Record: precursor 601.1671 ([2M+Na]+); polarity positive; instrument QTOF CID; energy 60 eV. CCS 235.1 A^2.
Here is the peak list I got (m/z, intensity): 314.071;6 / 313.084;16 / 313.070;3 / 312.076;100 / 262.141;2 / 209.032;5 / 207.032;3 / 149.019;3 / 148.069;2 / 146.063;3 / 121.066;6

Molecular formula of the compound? C14H15N3O2S
Propose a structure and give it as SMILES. CNC(=O)C1CSCN1C(=O)c1c[nH]c2ccccc12
Compound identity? 3-(1H-indole-3-carbonyl)-N-methyl-1,3-thiazolidine-4-carboxamide
